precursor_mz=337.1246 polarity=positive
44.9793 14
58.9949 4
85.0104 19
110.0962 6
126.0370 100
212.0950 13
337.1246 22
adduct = [M+H]+
neutral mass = 336.1175
formula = C16H21ClN4S
fragments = 212.0950 C10H15ClN3+; 126.0370 C6H8NS+; 110.0962 C7H12N+
rdbe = 8
groups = tertiary amine, piperidine, pyrrolidine, pyrazole, thiazole, aryl chloride
smiles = Cc1nc(C)c(CN2C3CCC2CC(n2cc(Cl)cn2)C3)s1
instrument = Orbitrap ID-X, MSn scans merged into one pseudo-MS2
collision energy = NCE 20/30/40/60 merged
